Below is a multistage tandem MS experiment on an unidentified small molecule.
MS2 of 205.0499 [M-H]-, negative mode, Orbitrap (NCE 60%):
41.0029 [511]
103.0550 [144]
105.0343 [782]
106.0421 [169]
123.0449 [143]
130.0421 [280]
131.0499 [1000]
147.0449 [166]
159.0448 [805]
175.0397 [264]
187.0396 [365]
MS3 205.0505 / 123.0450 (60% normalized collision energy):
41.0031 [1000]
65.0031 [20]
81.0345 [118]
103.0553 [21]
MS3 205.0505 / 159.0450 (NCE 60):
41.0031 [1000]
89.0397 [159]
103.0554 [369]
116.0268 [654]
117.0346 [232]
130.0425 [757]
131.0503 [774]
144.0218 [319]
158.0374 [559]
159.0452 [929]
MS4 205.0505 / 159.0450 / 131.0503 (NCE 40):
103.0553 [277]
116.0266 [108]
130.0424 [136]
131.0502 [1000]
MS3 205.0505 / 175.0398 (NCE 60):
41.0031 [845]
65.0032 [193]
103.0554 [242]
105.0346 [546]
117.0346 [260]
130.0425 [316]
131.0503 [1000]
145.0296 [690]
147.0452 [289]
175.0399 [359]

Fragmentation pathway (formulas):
C11H9O4-, minus CH2O2 gives C10H7O2-, minus CO gives C9H7O-
C11H9O4-, minus CH2O gives C10H7O3-
Q: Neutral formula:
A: C11H10O4
Q: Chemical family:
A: Phenylpropanoids and polyketides > Isocoumarins and derivatives
Q: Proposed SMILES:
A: Cc1cc(O)cc2c(=O)oc(CO)cc12
